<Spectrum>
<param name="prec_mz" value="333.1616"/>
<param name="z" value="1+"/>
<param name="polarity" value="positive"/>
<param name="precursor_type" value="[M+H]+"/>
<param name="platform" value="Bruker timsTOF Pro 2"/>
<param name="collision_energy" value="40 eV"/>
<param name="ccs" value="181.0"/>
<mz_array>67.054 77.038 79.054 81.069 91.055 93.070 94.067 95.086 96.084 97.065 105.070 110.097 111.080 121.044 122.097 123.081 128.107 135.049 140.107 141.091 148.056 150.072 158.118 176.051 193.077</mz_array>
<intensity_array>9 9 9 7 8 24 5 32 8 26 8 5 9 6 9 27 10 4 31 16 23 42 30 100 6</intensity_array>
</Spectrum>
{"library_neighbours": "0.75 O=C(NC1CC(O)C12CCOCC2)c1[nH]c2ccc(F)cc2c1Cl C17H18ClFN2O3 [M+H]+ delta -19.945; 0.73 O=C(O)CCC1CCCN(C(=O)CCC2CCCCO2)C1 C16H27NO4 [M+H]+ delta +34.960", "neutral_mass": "332.1536", "candidate_formulas": "C11H21FN8OS (+0.1 ppm), C18H21FN2O3 (+2.1 ppm), C18H21F5 (-6.1 ppm), C16H29O3PS (-9.6 ppm); 52 CHNOPSFCl formulas within 10 ppm", "formula": "C18H21FN2O3", "name": "N-{1,8-dioxaspiro[4.5]decan-4-yl}-7-fluoro-4-methyl-1H-indole-2-carboxamide", "smiles": "Cc1ccc(F)c2[nH]c(C(=O)NC3CCOC34CCOCC4)cc12"}
